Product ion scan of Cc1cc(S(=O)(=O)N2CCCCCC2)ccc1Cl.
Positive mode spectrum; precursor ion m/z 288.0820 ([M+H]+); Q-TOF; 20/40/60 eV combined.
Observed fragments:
288.083;1.00 [C13H19ClNO2S+] | 98.097;0.97 [C6H12N+] | 70.065;0.71 [C4H8N+] | 125.016;0.59 [C7H6Cl+] | 99.104;0.56 [C6H13N+] | 188.978;0.31 [C7H6ClO2S+] | 89.039;0.17 [C7H5+] | 84.081;0.17 [C5H10N+] | 218.004;0.15 [C8H9ClNO2S+] | 99.000;0.09
CCS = 160.8
